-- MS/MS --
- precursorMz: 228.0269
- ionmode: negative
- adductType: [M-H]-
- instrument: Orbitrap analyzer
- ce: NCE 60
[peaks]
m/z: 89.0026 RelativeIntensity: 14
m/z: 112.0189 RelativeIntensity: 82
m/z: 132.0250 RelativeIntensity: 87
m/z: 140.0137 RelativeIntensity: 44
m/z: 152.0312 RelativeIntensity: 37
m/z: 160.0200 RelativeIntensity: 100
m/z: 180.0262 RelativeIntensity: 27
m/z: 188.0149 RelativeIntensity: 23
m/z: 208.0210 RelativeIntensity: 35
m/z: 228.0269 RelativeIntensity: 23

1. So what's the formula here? C10H6F3NO2
2. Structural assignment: c1c(N)ccc2c(C(F)(F)F)cc(=O)oc12
